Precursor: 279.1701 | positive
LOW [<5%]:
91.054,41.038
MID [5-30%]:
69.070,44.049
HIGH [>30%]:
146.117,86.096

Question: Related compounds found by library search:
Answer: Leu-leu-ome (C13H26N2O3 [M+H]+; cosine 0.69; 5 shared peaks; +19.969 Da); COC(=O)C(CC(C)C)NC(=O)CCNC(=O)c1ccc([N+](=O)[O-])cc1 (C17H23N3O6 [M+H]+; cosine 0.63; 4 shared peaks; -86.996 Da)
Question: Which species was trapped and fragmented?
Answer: [M+H]+
Question: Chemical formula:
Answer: C15H22N2O3
Question: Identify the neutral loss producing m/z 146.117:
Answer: C8H7NO
Question: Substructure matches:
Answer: ester, methoxy, urea, benzene ring
Question: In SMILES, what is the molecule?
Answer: CCC(C)C(NC(=O)NCc1ccccc1)C(=O)OC
Question: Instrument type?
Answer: Orbitrap ID-X
Question: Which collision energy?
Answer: stepped or merged NCE 15/20/60
